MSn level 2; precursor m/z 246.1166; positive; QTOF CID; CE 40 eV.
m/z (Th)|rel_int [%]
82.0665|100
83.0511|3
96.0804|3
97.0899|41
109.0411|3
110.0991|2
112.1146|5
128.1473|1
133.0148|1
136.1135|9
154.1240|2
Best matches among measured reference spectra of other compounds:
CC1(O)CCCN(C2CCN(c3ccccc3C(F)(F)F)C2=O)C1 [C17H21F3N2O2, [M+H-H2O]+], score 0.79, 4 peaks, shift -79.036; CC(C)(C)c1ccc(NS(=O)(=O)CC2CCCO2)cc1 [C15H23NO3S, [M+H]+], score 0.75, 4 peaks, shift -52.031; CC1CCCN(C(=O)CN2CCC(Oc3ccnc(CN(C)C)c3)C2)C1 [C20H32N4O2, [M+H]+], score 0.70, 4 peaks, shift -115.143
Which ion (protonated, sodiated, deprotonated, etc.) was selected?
[M+H-CH3OH]+
Which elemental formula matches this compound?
C12H23NO4S
Please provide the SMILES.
COC1(C)CCCN(S(=O)(=O)CC2CCOC2)C1
What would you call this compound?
3-methoxy-3-methyl-1-[(oxolan-3-yl)methanesulfonyl]piperidine
